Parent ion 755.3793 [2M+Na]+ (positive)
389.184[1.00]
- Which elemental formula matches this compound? C22H26N2O3
- Major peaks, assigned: 389.184 C22H26N2NaO3+
- Instrument: Bruker timsTOF Pro 2
- Energy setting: 20 eV
- Collision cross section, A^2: 274.9
